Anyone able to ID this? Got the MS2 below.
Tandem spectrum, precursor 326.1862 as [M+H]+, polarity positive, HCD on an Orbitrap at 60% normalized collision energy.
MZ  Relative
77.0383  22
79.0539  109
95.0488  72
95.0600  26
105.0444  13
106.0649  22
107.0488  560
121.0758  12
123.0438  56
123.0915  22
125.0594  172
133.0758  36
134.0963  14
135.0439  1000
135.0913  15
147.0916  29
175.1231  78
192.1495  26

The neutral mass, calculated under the [M+H]+ assumption, is 326.1862 - 1.0073 = 325.1789 Da.
Candidates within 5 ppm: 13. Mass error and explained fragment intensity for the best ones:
C19H23N3O2 -0.3 ppm, 100%
C16H24FN3O3 -3.8 ppm, 100%
C12H20FN9O +4.4 ppm, 46%
Equal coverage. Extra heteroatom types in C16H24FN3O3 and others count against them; C19H23N3O2 stands (-0.3 ppm, RDBE 10).
Here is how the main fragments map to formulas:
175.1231 C11H15N2+, loss of C8H9NO2
135.0439 C8H7O2+, loss of C11H17N3
107.0488 C7H7O+, loss of C12H17N3O
95.0488 C6H7O+, loss of C13H17N3O
79.0539 C6H7+, loss of C13H17N3O2
The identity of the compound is Cc1ccc(O)cc1C(=O)N1CCCC2c3ncn(C)c3CCC21, formula C19H23N3O2.
